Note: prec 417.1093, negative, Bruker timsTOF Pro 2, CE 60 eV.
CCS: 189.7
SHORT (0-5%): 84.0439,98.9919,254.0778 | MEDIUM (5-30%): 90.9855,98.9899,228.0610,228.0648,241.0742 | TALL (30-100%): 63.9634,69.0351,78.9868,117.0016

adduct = [M-H]-
formula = C21H20F2N2O3S
smiles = O=C(CCc1c(-c2ccc(F)cc2)[nH]c2ccc(F)cc12)NC1CCS(=O)(=O)C1
